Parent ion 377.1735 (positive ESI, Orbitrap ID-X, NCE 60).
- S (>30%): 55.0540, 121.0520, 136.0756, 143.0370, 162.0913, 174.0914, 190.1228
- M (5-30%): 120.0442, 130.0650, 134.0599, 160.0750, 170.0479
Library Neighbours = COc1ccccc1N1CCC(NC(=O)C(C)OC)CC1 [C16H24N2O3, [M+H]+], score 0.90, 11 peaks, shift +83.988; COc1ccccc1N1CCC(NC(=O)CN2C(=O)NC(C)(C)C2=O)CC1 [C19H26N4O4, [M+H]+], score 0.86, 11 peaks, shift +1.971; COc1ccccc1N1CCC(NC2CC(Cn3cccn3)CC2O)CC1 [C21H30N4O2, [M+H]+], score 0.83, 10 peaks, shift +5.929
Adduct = [M+H]+
Neutral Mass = 376.1666
Candidate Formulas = C17H26F6S (+0.8 ppm), C19H25ClN4O2 (-1.0 ppm), C12H25ClN10S (-2.8 ppm), C13H25F4N4O2P (+2.9 ppm); 47 CHNOPSFCl formulas within 5 ppm
Formula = C19H25ClN4O2
Fragments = 190.1228 C12H16NO+; 174.0914 C11H12NO+; 170.0479 C7H9ClN3+; 162.0913 C10H12NO+; 143.0370 C6H8ClN2+; 136.0756 C8H10NO+; 134.0599 C8H8NO+; 55.0540 C4H7+
Rdbe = 9
Smiles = COc1ccccc1N1CCC(NC(=O)Cn2nc(C)c(Cl)c2C)CC1
